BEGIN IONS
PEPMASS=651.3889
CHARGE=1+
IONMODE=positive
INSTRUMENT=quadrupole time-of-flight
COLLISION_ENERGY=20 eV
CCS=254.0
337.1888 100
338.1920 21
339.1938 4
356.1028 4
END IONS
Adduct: [2M+Na]+
Molecule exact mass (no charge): 314.1994
Which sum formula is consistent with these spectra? C19H26N2O2
